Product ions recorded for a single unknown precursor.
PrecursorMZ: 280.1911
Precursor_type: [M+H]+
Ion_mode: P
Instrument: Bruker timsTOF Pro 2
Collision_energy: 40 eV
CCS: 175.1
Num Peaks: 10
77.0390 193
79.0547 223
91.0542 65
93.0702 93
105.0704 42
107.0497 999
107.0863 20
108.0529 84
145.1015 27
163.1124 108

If [M+H]+ is correct, the neutral compound is 280.1911 - 1.0073 = 279.1838 Da.
Filtering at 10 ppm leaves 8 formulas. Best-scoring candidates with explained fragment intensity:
C16H25NO3 +1.4 ppm, 95%
C10H26N5O2P +5.1 ppm, 6%
C9H22FN7O2 +6.9 ppm, 7%
C14H22FN5 -7.5 ppm, 36%
C16H25NO3 (+1.4 ppm, RDBE 5) gives the best fit to the product ions.
Fragment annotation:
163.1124 C11H15O+, loss of C5H11NO2
107.0497 C7H7O+, loss of C9H19NO2
93.0702 C7H9+, loss of C9H17NO3
79.0547 C6H7+, loss of C10H19NO3
77.0390 C6H5+, loss of C10H21NO3; phenyl
Conclusion: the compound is CC(C)COc1cccc(CNC(C(=O)O)C(C)C)c1, formula C16H25NO3.
